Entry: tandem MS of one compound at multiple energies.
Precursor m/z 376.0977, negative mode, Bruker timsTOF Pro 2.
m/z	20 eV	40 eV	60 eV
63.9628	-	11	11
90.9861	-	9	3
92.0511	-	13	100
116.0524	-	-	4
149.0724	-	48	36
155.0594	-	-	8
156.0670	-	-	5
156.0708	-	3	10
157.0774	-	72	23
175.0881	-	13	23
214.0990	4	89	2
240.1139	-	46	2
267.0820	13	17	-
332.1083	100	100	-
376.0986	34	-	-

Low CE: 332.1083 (C16H18N3O3S-) most intense. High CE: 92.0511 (C6H6N-) most intense.
1. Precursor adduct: [M-H]-
2. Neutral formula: C17H19N3O5S
3. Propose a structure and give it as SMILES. Cc1c(C(=O)O)cnn1-c1ccc(C(=O)N(C)C2CCS(=O)(=O)C2)cc1
